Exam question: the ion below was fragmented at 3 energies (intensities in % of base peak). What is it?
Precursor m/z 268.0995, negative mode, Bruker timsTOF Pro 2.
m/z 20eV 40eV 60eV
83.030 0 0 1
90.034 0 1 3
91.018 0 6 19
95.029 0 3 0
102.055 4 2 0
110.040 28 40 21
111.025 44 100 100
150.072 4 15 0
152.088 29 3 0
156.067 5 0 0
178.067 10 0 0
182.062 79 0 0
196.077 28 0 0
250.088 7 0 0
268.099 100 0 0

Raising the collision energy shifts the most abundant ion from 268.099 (C13H15FNO4-) to 111.025 (C6H4FO-).
ADDUCT	[M-H]-
FORMULA	C13H16FNO4
NAME	4-[2-(4-fluorophenoxy)propanamido]butanoic acid
SMILES	c1cc(OC(C)C(=O)NCCCC(=O)O)ccc1F
